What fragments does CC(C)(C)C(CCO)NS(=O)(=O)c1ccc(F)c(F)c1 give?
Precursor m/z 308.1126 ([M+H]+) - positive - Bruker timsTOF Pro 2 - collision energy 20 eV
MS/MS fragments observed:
mz,intensity
97.1020,100
115.1141,18
69.0699,10
247.1058,2
262.0688,2
